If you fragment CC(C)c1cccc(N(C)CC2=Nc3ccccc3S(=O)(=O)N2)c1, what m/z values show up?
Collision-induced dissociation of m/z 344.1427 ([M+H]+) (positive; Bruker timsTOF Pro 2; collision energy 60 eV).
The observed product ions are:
strong (>30%): 146.0971 [C10H12N+] 147.1048 [C10H13N+] 162.1283 [C11H16N+]
medium (5-30%): 91.0555 [C7H7+] 119.0789 120.0820 [C8H10N+] 132.0819 [C9H10N+] 134.0971 [C9H12N+]
weak (<5%): 103.0551 [C8H7+] 118.0658 [C8H8N+]
Ion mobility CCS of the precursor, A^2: 187.3
